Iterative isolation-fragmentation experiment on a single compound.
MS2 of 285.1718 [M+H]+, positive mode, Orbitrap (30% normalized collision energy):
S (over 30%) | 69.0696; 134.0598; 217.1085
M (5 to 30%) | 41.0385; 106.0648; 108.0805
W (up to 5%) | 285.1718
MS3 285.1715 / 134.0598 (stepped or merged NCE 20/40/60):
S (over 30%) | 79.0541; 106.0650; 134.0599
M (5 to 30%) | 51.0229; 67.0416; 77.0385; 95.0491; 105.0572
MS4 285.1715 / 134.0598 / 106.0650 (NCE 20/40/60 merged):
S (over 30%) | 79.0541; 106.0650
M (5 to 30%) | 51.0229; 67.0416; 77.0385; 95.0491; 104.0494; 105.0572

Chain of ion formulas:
C16H21N4O+, minus C8H13N3 gives C8H8NO+, minus CO gives C7H8N+
{"formula": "C16H20N4O", "smiles": "CC(C1CC1)n1cc(NC(=O)c2cc[nH]c2C2CC2)cn1"}
